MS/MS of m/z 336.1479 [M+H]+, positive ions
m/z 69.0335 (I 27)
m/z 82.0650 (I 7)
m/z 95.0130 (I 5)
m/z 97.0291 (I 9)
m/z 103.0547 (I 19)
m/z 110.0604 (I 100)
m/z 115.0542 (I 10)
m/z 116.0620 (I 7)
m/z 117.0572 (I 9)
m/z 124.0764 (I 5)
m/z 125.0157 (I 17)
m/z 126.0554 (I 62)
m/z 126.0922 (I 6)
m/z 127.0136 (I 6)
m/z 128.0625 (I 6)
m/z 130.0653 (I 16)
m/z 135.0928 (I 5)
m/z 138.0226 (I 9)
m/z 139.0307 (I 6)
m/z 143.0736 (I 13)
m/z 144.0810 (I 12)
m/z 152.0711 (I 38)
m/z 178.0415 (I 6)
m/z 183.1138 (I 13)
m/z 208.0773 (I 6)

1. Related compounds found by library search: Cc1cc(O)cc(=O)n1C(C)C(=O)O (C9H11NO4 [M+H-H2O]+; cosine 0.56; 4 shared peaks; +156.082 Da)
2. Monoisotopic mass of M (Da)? 335.1401
3. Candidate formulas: C17H22ClN3O2 (+1.7 ppm), C14H23ClFN3O3 (-1.7 ppm), C10H18F5N5O2 (+7.6 ppm), C14H23ClF5N (-9.8 ppm); 49 CHNOPSFCl formulas within 10 ppm
4. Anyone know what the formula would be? C17H22ClN3O2
5. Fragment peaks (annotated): 152.0711 C8H10NO2+, 143.0736 C10H9N+, 130.0653 C9H8N+, 126.0554 C6H8NO2+, 125.0157 C7H6Cl+, 110.0604 C6H8NO+, 103.0547 C8H7+, 69.0335 C4H5O+
6. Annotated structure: CNC(=O)C1(C(=O)N2CCN(C)C(c3ccccc3Cl)C2)CC1
7. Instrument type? Bruker timsTOF Pro 2
8. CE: 60 eV
9. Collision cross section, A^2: 174.6
